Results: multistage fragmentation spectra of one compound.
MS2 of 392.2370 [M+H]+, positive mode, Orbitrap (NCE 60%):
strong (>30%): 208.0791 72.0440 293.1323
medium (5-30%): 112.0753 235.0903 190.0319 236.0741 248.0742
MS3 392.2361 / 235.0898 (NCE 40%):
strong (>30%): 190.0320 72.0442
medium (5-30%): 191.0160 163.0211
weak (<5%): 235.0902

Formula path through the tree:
C21H34N3O2S+, minus C9H19NO gives C12H15N2OS+
Question: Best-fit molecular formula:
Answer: C21H33N3O2S
Question: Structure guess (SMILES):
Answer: O=C(c1cc2c(s1)CCC(C(=O)NCCCN1CCC(C)CC1)C2)N(C)C
Question: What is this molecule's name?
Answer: N2,N2-DIMETHYL-N5-[3-(4-METHYLPIPERIDIN-1-YL)PROPYL]-4,5,6,7-TETRAHYDRO-1-BENZOTHIOPHENE-2,5-DICARBOXAMIDE
